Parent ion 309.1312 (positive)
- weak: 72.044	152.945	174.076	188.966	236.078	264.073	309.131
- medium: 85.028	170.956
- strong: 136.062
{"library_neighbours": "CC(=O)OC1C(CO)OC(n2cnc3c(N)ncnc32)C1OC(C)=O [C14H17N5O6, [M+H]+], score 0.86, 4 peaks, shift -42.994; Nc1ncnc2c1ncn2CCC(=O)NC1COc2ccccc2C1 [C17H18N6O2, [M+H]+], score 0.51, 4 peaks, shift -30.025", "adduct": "[M+H]+", "neutral_mass": "308.1233", "formula": "C12H16N6O4", "fragments": "264.073 C10H10N5O4+, 174.076 C7H12NO4+, 136.062 C5H6N5+, 85.028 C4H5O2+", "neutral_losses": "C2H7N (dimethylamine or ethylamine) to 264.073", "diagnostic_ions": "136.062 = protonated adenine", "class": "Nucleosides, nucleotides, and analogues > Purine nucleosides", "name": "N-ETHYL-5'-CARBOXAMIDO ADENOSINE", "smiles": "CCNC(=O)C1OC(n2cnc3c(N)ncnc32)C(O)C1O", "instrument": "Orbitrap ID-X", "collision_energy": "NCE 30%"}
